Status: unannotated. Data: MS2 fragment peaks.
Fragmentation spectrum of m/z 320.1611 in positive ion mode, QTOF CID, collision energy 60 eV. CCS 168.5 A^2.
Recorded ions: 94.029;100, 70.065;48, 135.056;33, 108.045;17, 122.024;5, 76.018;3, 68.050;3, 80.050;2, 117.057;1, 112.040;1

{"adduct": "[M+H]+", "formula": "C16H21N3O4", "smiles": "C1(O)(C(=O)N2CCC(Oc3ccnc(C(=O)NC)c3)C2)CCC1"}
